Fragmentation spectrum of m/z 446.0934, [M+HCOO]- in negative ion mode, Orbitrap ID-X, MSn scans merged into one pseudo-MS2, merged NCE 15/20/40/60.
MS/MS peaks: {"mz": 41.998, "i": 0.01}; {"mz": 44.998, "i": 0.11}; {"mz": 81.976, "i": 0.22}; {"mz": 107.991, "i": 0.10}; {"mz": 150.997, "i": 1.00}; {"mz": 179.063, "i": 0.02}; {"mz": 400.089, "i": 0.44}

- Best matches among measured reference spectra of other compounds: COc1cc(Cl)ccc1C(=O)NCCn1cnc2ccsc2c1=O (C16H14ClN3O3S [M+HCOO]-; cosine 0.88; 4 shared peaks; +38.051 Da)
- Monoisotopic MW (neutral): 401.0965
- Candidate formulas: C20H20ClN3O2S (-3.2 ppm), C11H22ClFN7O2PS (-3.5 ppm), C18H13F2N5O4 (+4.1 ppm), C16H21ClF4NO2P (+4.3 ppm), C13H20ClN9S2 (-4.9 ppm); 91 CHNOPSFCl formulas within 5 ppm
- Which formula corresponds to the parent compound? C20H20ClN3O2S
- Fragmentation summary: 400.089 C20H19ClN3O2S-, 150.997 C6H3N2OS-
- Loss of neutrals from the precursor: CH2O2 (formic acid from the adduct) to 400.089
- Structure, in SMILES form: c1cc(Cl)ccc1C1(C(=O)NCCn2cnc3ccsc3c2=O)CCCC1
